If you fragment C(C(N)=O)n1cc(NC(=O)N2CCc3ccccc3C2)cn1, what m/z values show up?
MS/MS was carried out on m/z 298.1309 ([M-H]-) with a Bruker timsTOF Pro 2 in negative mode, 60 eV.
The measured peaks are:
|mz|Relative|ion|
|:---|:---|:---|
|81.0332|0.474||
|92.0245|0.079|C4H2N3-|
|108.0210|1.000|C4H2N3O-|
|116.0485|0.046||
|116.0519|0.187|C8H6N-|
|128.0510|0.082|C9H6N-|
|130.0664|0.061|C9H8N-|
|167.0603|0.069||
|194.0737|0.048||
|194.0805|0.022|C8H10N4O2-|
|196.0875|0.477||
